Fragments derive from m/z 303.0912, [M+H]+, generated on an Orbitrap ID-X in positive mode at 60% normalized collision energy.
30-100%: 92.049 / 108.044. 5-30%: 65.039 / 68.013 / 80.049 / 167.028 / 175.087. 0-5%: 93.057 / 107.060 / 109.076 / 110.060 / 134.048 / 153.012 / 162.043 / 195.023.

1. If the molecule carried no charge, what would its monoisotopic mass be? 302.0837
2. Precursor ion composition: C14H15N4O2S+
3. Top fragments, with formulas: 175.087 C10H11N2O+, 167.028 C7H7N2OS+, 92.049 C6H6N+, 80.049 C5H6N+, 68.013 C3H2NO+
4. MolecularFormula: C14H14N4O2S
5. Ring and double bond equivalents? 10
6. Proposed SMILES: c1ncccc1CNC(=O)CC1CSc2nccc(=O)n21
